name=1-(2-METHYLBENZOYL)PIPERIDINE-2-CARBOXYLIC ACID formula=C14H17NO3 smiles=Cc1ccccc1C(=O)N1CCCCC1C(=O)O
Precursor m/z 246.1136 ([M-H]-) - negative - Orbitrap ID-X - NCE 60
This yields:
strong (>30%): 91.0548 [C7H7-] 110.0607 [C6H8NO-] 198.0923 [C13H12NO-]
